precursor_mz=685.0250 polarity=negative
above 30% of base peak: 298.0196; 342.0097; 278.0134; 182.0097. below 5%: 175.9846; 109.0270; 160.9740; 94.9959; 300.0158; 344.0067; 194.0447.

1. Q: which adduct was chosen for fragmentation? [2M-H]-
2. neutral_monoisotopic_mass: 343.0160
3. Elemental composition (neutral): C11H12F3NO4S2
4. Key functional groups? carboxylic acid; sulfonamide; pyrrolidine; thiophene; trifluoromethyl
5. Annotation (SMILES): C1CN(S(=O)(=O)c2ccc(C)s2)CC1(C(=O)O)C(F)(F)F
6. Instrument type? Bruker timsTOF Pro 2
7. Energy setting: stepped 20/40/60 eV
8. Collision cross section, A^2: 222.0
